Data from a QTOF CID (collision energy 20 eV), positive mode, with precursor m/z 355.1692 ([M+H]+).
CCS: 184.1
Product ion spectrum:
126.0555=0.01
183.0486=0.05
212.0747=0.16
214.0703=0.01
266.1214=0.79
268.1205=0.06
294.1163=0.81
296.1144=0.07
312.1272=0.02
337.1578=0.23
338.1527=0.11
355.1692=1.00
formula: C17H26N2O4S
smiles: CC(C)c1ccc(S(=O)(=O)N2CCC(C(=O)NCCO)CC2)cc1
name: N-(2-hydroxyethyl)-1-[4-(propan-2-yl)benzenesulfonyl]piperidine-4-carboxamide
